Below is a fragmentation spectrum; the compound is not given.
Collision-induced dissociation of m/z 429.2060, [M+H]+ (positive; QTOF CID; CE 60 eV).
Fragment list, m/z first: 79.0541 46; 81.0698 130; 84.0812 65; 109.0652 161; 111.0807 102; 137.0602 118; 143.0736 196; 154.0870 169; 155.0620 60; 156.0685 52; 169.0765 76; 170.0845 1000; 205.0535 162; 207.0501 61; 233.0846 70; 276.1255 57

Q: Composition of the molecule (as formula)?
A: C23H29ClN4O2
Q: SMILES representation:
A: CC1(C)Cc2c(cnn2-c2ccccc2Cl)CN(C(=O)CCC2(C)CCC(=O)N2)C1
